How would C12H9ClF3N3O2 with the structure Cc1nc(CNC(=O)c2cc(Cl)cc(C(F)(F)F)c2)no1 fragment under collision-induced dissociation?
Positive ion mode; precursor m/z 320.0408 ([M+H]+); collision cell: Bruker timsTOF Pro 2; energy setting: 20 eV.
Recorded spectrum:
{"ions": [[206.983, 1.000, "C8H3ClF3O+"], [260.020, 0.038, "C10H6ClF3N3+"], [278.031, 0.262, "C10H8ClF3N3O+"], [302.031, 0.095, "C12H8ClF3N3O+"], [320.042, 0.064, "C12H10ClF3N3O2+"]]}
Ion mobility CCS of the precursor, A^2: 171.5
